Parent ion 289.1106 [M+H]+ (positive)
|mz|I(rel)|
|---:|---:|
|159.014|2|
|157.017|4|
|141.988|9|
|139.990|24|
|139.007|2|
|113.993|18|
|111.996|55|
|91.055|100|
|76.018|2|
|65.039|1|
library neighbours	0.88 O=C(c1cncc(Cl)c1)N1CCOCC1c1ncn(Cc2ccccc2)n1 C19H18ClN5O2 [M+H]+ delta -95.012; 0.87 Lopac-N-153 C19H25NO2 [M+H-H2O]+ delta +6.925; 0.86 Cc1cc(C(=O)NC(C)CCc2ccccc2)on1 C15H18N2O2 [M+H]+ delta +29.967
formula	C16H17ClN2O
fragments	157.017 C6H6ClN2O+; 139.990 C6H3ClNO+; 111.996 C5H3ClN+; 91.055 C7H7+
diagnostic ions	91.055 = benzyl/tropylium
smiles	c1ccc(CCC(C)NC(=O)c2cc(Cl)ccn2)cc1
instrument	Bruker timsTOF Pro 2
collision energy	40 eV
ccs	161.2
